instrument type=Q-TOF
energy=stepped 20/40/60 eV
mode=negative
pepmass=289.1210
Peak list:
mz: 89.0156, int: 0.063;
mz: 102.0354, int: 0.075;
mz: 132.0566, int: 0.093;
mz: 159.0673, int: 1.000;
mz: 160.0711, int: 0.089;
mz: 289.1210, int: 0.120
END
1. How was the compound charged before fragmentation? [M-H]-
2. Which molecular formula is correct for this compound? C16H14N6
3. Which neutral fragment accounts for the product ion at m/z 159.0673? C8H6N2
4. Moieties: nitrile; benzene ring
5. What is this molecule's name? 4-[({3-cyclopropyl-[1,2,4]triazolo[4,3-b]pyridazin-6-yl}amino)methyl]benzonitrile
6. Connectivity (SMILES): c1(C2CC2)nnc2ccc(NCc3ccc(C#N)cc3)nn12
